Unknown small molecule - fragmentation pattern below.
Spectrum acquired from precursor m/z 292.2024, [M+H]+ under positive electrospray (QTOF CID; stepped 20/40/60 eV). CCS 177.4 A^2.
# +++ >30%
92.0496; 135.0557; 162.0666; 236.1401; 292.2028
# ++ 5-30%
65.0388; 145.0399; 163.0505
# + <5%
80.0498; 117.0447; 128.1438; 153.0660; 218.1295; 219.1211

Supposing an [M+H]+ ion, M works out to 292.2024 - 1.0073 = 291.1951 Da.
The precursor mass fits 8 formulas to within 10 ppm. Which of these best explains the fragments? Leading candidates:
C9H25N9S -0.8 ppm, 20%
C16H25N3O2 +1.5 ppm, 96%
C11H26ClN7 +4.5 ppm, 3%
C9H22FN9O +6.8 ppm, 7%
C14H24F3N3 +9.9 ppm, 5%
Top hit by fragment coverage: C16H25N3O2 [+1.5 ppm, RDBE 6]
MS2 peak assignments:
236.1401 C12H18N3O2+, loss of butene (C4H8)
163.0505 C8H7N2O2+, loss of C8H19N
162.0666 C8H8N3O+, loss of C8H18O
135.0557 C7H7N2O+, loss of C9H19NO
92.0496 C6H6N+, loss of C10H20N2O2
Rough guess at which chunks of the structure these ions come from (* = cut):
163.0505 *C(=O)c1cc(C)c(C(N)=O)cn1
135.0557 *c1cc(C)c(C(N)=O)cn1
92.0496 *c1cc(C)c(*)cn1
The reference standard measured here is N2,N2-dibutyl-4-methylpyridine-2,5-dicarboxamide, C16H25N3O2, CCCCN(CCCC)C(=O)c1cc(C)c(C(N)=O)cn1.
